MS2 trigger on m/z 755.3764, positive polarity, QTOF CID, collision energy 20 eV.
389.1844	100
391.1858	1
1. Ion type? [2M+Na]+
2. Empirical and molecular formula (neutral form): C22H26N2O3
3. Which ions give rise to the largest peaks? 389.1844 C22H26N2NaO3+
